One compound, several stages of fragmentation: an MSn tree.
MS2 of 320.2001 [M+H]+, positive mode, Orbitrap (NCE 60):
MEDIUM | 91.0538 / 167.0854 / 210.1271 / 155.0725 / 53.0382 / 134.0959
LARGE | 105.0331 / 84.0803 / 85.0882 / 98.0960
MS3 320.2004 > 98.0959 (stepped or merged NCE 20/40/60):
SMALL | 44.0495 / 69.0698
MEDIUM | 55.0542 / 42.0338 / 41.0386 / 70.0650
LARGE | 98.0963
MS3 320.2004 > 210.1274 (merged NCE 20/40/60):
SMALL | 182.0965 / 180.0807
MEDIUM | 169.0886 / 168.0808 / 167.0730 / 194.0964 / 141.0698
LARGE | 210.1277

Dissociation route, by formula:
C22H26NO+ -(C16H14O)-> C6H12N+
C22H26NO+ -(C7H10O)-> C15H16N+
Empirical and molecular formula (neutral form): C22H25NO. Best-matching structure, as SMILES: OC(CC#CCN1CCCCC1)(c1ccccc1)c1ccccc1.
